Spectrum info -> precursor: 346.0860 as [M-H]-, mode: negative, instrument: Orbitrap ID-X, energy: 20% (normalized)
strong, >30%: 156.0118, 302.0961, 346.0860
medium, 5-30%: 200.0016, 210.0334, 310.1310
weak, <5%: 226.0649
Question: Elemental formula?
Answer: C16H17N3O4S
Question: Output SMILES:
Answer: Cc1ncc2c(n1)CCC(NS(=O)(=O)c1cccc(C(=O)O)c1)C2
